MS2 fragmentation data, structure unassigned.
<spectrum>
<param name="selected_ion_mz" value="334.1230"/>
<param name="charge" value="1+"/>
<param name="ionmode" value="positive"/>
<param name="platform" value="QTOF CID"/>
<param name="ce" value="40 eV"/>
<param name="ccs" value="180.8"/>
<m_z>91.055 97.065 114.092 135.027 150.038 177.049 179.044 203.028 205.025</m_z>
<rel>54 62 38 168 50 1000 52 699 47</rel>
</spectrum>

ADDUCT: [M+H]+
FORMULA: C16H19N3O3S
SMILES: c1nc(NC(=O)NCC2(O)CCOCC2)sc1-c1ccccc1
